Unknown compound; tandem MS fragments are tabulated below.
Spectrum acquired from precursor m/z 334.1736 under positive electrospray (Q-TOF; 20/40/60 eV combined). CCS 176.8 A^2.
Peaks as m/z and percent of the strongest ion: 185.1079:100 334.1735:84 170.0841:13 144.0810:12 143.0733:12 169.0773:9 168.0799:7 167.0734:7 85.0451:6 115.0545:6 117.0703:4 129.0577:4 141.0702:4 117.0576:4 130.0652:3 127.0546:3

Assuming [M+H]+, what neutral mass results? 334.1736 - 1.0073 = 333.1663 Da.
Of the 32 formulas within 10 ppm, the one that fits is C18H21F2N3O (+3.2 ppm, RDBE 9).
Sub-formulas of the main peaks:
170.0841 C11H10N2+, loss of C7H12F2NO
168.0799 C12H10N+, loss of C6H12F2N2O
167.0734 C12H9N+, loss of C6H13F2N2O
144.0810 C10H10N+, loss of C8H12F2N2O
143.0733 C10H9N+, loss of C8H13F2N2O
129.0577 C9H7N+, loss of C9H15F2N2O
85.0451 C5H6F+, loss of C13H16FN3O
Portions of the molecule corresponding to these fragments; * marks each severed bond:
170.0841 *c1ccccc1-n1nc(C)cc1C
Identified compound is N-{[2-(3,5-dimethyl-1H-pyrazol-1-yl)phenyl]methyl}-3,3-difluorocyclopentane-1-carboxamide; C18H21F2N3O; Cc1cc(C)n(-c2ccccc2CNC(=O)C2CCC(F)(F)C2)n1
